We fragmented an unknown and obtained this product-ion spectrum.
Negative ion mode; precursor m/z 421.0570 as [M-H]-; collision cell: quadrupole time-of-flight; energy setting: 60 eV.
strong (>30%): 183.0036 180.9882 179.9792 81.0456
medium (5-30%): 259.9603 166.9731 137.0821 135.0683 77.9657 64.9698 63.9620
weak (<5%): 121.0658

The [M-H]- assignment implies a neutral mass of 421.0570 + 1.0073 = 422.0643 Da.
Taking C18H19ClN4O2S2 from the 300 candidates at 10 ppm (+1.1 ppm error, RDBE 11).
Here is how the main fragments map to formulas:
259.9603 C9H7ClNO2S2-, loss of C9H11N3
183.0036 C9H8ClS-, loss of C9H10N4O2S
180.9882 C9H6ClS-, loss of C9H12N4O2S
166.9731 C8H4ClS-, loss of C10H14N4O2S
137.0821 C6H9N4-, loss of C12H9ClO2S2
135.0683 C6H7N4-, loss of C12H11ClO2S2
64.9698 HO2S-, loss of C18H17ClN4S
Fragmentation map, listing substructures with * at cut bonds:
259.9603 *NS(=O)(=O)c1c(C)sc2ccc(Cl)cc12
183.0036 *c1c(C)sc2ccc(Cl)cc12
180.9882 *c1c(C)sc2ccc(Cl)cc12
166.9731 *c1sc2ccc(Cl)cc2c1*
Record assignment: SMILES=Cc1sc2ccc(Cl)cc2c1S(=O)(=O)NCc1nnc(C2CC2)n1C1CC1; formula=C18H19ClN4O2S2
